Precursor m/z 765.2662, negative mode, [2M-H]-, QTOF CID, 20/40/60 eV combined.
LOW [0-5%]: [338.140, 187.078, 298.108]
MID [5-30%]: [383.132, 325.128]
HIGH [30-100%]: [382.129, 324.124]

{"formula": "C21H21NO6", "fragments": "382.129 C21H20NO6-; 324.124 C19H18NO4-", "rdbe": "12", "smiles": "O=C(O)COc1cccc(C(=O)N2CCCC2c2cccc3c2OCCO3)c1"}
